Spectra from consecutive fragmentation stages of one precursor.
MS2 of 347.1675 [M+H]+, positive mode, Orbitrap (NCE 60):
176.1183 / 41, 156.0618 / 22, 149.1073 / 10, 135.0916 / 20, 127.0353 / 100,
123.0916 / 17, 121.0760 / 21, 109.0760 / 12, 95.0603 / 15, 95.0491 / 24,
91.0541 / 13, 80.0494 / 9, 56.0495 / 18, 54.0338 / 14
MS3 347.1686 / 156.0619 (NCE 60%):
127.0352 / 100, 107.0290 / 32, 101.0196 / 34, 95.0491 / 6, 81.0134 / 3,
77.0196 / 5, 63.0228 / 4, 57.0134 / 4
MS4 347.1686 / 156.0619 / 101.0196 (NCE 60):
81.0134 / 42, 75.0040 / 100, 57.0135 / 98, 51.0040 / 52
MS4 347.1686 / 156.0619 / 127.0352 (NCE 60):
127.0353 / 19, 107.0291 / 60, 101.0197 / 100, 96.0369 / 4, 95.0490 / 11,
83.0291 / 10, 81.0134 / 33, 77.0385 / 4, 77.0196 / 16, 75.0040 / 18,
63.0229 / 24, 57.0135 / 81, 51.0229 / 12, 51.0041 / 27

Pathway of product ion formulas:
C18H21F2N4O+, minus C10H13N3O gives C8H8F2N+, minus C3H5N gives C5H3F2+
C18H21F2N4O+, minus C10H13N3O gives C8H8F2N+, minus CH3N gives C7H5F2+
1. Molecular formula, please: C18H20F2N4O
2. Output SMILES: c1c(C2CC2)nn2c1CN(CC(=O)NCc1cc(F)cc(F)c1)CC2
